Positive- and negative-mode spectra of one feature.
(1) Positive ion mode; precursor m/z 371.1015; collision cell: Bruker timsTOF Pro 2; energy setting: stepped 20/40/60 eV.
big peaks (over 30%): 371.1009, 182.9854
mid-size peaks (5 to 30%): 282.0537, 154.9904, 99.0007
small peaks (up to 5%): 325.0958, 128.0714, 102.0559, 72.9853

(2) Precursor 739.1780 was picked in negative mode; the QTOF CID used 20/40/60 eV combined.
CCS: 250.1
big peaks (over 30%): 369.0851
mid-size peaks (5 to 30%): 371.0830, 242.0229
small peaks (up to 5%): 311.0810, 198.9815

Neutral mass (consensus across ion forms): 370.0942 from 371.1015 as [M+H]+, 370.0926 from 739.1780 as [2M-H]-
Question: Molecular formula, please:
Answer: C16H19ClN2O6
Question: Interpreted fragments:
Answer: from the [M+H]+ precursor, 282.0537 C13H13ClNO4+, 182.9854 C8H4ClO3+, 154.9904 C7H4ClO2+, 128.0714 C6H10NO2+, 99.0007 C5H4Cl+
Question: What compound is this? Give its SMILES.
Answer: CN(CC(=O)O)CC1CN(C(=O)c2cc(Cl)c3c(c2)OCO3)CCO1
